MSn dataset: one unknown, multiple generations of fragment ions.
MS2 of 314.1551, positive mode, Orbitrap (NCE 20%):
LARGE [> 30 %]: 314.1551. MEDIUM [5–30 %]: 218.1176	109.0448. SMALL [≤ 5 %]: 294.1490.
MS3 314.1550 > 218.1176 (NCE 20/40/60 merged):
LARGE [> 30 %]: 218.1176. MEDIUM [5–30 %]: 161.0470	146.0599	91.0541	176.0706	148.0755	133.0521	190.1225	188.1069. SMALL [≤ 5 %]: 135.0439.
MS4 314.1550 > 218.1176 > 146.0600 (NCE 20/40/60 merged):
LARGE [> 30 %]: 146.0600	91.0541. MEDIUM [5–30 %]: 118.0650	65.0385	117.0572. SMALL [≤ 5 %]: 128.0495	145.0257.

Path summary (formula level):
C19H21FNO2+ -(C6H5F)-> C13H16NO2+ -(C4H8O)-> C9H8NO+
{"adduct": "[M+H]+", "formula": "C19H20FNO2", "smiles": "CCCOc1cccc2c1CCN(Cc1ccc(F)cc1)C2=O"}
